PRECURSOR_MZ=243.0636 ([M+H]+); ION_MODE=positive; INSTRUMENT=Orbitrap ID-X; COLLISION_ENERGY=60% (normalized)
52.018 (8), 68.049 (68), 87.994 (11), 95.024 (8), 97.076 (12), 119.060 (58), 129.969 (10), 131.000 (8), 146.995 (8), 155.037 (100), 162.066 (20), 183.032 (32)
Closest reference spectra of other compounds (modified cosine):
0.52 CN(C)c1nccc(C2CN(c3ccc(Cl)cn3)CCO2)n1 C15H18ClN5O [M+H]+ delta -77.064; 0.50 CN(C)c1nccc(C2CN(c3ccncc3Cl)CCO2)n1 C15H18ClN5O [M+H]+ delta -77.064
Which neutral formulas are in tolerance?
C5H9F3N6S (+0.7 ppm), C15H11FS (-0.9 ppm), C9H11ClN4O2 (-3.0 ppm), C12H9F3O2 (+3.6 ppm); 14 CHNOPSFCl formulas within 5 ppm
Proposed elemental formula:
C9H11ClN4O2
Top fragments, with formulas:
183.032 C8H8ClN2O+; 162.066 C8H8N3O+; 146.995 C4H4ClN2O2+; 131.000 C4H4ClN2O+; 129.969 C4HClNO2+; 97.076 C5H9N2+; 68.049 C4H6N+; 52.018 C3H2N+
Annotation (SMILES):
N=C1CCCN1Cc1nc(O)nc(O)c1Cl
What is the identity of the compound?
Tipiracil
